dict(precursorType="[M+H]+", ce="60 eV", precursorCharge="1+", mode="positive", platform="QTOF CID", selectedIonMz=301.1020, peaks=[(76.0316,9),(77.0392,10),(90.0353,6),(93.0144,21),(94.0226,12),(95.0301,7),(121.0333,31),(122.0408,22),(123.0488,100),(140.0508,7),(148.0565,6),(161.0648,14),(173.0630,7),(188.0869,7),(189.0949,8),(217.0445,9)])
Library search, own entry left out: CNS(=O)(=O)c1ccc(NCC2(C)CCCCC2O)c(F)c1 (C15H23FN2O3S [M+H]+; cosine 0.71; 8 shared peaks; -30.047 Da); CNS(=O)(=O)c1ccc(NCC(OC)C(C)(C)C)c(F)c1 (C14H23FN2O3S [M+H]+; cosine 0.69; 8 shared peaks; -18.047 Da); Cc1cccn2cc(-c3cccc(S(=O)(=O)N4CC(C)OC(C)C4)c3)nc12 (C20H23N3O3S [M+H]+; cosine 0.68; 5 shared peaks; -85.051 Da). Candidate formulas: C13H17FN2O3S (+1.1 ppm), C18H14F2O2 (-4.9 ppm), C9H17FN2O8 (-7.2 ppm), C21H16S (-8.5 ppm), C9H19ClFN4O2P (+9.7 ppm); 48 CHNOPSFCl formulas within 10 ppm. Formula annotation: C13H17FN2O3S. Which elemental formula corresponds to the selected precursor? C13H18FN2O3S+. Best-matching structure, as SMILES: CNS(=O)(=O)c1ccc(N2CC(O)C3(CC3)C2)c(F)c1.
